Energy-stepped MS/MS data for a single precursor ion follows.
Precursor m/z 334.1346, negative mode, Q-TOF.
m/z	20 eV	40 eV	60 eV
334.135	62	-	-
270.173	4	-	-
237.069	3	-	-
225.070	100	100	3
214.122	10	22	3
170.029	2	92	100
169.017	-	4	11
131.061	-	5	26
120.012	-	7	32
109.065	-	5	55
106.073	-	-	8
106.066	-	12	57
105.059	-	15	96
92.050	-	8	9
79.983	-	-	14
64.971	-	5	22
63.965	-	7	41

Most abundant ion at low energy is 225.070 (C10H13N2O2S-); at high energy it is 170.029 (C7H8NO2S-).
ADDUCT: [M-H]-
FRAGMENTS: 225.070 C10H13N2O2S-; 170.029 C7H8NO2S-; 120.012 C3H6NO2S-; 106.066 C7H8N-; 105.059 C7H7N-; 79.983 H2NO2S-; 64.971 HO2S-
FORMULA: C15H21N5O2S
SMILES: CCc1nc(CNc2cccc(S(=O)(=O)NC3CC3)c2C)n[nH]1
